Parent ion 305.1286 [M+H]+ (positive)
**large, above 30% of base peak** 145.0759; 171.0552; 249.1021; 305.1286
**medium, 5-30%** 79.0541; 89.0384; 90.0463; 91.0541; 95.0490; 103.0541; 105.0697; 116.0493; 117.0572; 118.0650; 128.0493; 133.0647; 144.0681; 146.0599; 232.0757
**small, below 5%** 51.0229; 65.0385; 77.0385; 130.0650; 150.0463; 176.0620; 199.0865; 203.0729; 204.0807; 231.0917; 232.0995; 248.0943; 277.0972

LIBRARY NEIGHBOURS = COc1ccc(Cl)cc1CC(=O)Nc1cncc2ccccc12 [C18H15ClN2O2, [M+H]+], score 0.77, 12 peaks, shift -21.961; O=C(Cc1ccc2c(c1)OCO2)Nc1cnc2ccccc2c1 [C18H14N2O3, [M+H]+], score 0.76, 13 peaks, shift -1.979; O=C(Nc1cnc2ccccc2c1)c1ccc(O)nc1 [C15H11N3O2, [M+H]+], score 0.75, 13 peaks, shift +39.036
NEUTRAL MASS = 304.1212
FORMULA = C19H16N2O2
PRECURSOR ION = C19H17N2O2+
FRAGMENTS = 249.1021 C16H13N2O+; 171.0552 C10H7N2O+; 145.0759 C9H9N2+; 133.0647 C9H9O+; 91.0541 C7H7+
GROUPS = amide, benzene ring, pyridine
SMILES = O=C(Nc1cnc2ccccc2c1)C1CCOc2ccccc21
INSTRUMENT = Orbitrap ID-X, MSn scans merged into one pseudo-MS2
COLLISION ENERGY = stepped or merged NCE 15/20/40/45/60
